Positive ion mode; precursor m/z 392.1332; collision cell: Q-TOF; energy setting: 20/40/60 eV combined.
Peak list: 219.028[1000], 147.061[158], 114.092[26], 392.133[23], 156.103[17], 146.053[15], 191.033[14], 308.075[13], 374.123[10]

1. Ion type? [M+H]+
2. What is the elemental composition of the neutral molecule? C20H22FNO4S
3. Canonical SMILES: Cc1sc(C(=O)N(CCC(=O)O)C2CCOCC2)cc1-c1ccc(F)cc1
